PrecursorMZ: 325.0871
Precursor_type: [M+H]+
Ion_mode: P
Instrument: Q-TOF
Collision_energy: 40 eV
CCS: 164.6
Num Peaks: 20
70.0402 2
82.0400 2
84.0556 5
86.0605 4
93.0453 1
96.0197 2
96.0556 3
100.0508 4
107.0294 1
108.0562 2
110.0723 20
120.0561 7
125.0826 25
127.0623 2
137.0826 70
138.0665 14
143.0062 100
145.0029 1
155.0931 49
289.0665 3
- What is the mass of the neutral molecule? 324.0789
- Base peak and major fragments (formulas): 155.0931 C6H11N4O+, 143.0062 C7H5ClF+, 138.0665 C6H8N3O+, 137.0826 C6H9N4+, 125.0826 C5H9N4+, 120.0561 C6H6N3+, 86.0605 C4H8NO+, 84.0556 C3H6N3+
- Loss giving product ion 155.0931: C8H4ClFO
- Provide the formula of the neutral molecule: C14H14ClFN4O2
- Structural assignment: O=C(Cc1c(F)cccc1Cl)NC1CCOC1c1ncn[nH]1
